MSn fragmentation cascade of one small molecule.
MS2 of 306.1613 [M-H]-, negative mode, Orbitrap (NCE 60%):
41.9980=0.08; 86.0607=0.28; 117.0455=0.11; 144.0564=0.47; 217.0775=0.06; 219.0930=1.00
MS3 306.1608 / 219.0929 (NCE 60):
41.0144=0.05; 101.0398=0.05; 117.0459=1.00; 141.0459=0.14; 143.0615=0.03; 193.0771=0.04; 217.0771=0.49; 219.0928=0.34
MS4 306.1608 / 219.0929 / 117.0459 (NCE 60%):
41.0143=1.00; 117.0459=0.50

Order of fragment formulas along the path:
C19H20N3O-, minus C4H9NO gives C15H11N2-, minus C8H6 gives C7H5N2-
What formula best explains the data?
C19H21N3O
Putative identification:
N-[1-(1H-benzimidazol-2-yl)-2-phenylethyl]-2-methylpropanamide
Suggested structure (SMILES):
C(Cc1ccccc1)(NC(=O)C(C)C)c1nc2ccccc2[nH]1
